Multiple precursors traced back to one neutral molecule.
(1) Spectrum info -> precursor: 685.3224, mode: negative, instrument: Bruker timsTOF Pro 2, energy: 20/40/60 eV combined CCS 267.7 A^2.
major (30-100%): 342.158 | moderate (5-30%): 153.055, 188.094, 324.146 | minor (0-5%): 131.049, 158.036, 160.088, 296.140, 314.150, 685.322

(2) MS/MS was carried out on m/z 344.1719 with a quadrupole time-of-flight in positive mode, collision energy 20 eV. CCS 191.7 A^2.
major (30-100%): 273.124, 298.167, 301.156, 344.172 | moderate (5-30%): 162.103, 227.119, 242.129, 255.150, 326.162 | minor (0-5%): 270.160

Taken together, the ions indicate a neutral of 343.1648 from 685.3224 as [2M-H]-; 343.1646 from 344.1719 as [M+H]+.
1. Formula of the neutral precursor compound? C17H21N5O3
2. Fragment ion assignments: from the [2M-H]- precursor, 342.158 C17H20N5O3-; 324.146 C17H18N5O2-; 188.094 C9H10N5-; 153.055 C8H9O3-
3. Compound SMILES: CCn1nnnc1-c1cccc(NC(=O)C2CCC(C(=O)O)CC2)c1
4. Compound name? (1r,4r)-4-{[3-(1-ethyl-1H-1,2,3,4-tetrazol-5-yl)phenyl]carbamoyl}cyclohexane-1-carboxylic acid
